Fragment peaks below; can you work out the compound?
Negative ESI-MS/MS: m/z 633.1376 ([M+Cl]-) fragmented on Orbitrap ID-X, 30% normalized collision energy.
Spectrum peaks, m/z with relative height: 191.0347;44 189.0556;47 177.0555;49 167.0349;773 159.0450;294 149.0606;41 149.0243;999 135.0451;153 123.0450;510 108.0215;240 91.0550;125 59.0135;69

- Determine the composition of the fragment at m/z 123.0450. C7H7O2-
- If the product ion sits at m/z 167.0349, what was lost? C22H23ClO9
- Diagnostic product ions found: 59.0135 = acetate or sugar cross-ring ion
- Chemical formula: C30H30O13
- How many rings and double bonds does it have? 16
- What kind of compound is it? Saccharolipids
- Substructure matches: ester, ketone, alcohol, glycoside, benzene ring
- Structure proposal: O=C1C=CC(O)(CC(=O)OCC2OC(OC(=O)CC3(O)C=CC(=O)C=C3)C(OC(=O)Cc3ccccc3)C(O)C2O)C=C1
- What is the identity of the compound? Jacaglabroside b
- Which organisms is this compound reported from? Jacaranda glabra
